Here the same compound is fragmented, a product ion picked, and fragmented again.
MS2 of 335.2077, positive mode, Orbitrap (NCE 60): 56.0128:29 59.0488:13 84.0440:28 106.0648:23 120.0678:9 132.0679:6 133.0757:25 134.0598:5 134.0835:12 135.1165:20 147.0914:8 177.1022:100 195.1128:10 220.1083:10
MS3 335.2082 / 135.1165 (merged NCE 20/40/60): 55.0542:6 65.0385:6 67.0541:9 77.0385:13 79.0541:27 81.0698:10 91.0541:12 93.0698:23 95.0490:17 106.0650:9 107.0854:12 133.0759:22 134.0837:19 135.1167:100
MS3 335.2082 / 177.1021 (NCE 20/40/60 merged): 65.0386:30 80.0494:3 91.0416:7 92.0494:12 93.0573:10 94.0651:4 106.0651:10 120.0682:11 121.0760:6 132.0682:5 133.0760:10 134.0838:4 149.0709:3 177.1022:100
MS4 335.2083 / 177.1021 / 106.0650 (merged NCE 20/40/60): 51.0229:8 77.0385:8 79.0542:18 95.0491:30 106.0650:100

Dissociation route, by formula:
C17H27N4O3+, minus C7H14N2O2 gives C10H13N2O+, minus C3H5NO gives C7H8N+
1. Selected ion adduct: [M+H]+
2. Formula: C17H26N4O3
3. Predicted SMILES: CC1CN(C(=O)NCc2cccc(N3CCOCC3)n2)C(C)CO1
